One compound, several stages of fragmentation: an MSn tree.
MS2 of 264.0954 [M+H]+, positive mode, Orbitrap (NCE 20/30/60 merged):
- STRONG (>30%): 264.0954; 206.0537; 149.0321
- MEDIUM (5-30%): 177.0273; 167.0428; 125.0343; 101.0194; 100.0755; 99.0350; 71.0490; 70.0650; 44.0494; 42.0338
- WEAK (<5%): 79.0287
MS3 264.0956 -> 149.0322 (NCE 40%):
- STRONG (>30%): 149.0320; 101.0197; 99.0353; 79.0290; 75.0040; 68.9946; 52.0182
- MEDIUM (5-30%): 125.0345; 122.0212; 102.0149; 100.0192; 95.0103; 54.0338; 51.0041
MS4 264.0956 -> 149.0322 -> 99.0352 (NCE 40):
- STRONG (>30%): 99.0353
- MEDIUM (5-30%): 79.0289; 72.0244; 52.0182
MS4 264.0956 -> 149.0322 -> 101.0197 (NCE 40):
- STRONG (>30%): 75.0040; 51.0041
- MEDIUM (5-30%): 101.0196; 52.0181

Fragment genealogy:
C10H13F3N3O2+ -(C5H9NO2)-> C5H4F3N2+ -(CF2)-> C4H4FN2+
C10H13F3N3O2+ -(C5H9NO2)-> C5H4F3N2+ -(FHN2)-> C5H3F2+
Question: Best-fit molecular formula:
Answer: C10H12F3N3O2
Question: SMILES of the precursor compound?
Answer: O=C(Cn1ccc(C(F)(F)F)n1)N1CC(CO)C1
